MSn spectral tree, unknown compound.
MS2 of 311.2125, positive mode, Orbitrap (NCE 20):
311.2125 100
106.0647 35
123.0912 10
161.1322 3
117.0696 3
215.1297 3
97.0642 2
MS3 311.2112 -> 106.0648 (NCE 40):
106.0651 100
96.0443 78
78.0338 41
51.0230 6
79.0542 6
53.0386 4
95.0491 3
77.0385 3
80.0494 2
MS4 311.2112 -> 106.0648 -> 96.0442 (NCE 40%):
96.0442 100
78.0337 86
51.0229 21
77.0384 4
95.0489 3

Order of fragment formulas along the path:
C20H27N2O+ -(C13H19NO)-> C7H8N+
State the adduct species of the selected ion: [M+H]+. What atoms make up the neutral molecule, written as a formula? C20H26N2O. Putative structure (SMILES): CC(C)Cc1ccc(C(C)C(=O)NCCc2ccccn2)cc1.
